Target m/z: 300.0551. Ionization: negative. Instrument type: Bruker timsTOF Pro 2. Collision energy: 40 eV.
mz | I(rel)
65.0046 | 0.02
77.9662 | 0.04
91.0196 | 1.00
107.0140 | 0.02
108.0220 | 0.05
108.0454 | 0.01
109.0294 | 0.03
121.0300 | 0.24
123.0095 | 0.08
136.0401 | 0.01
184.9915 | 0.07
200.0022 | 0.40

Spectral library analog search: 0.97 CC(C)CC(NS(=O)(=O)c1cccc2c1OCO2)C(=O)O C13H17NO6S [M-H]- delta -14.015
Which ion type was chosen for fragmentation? [M-H]-
Which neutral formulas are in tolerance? C10H15ClF3N3S (-1.2 ppm), C12H15NO6S (+1.2 ppm), C8H17ClN3O5P (+9.8 ppm); 50 CHNOPSFCl formulas within 10 ppm
State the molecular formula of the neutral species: C12H15NO6S
Product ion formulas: 200.0022 C7H6NO4S-, 121.0300 C7H5O2-, 91.0196 C6H3O-
Equivalents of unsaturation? 6
Annotation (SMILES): CC(C)C(NS(=O)(=O)c1cccc2c1OCO2)C(=O)O
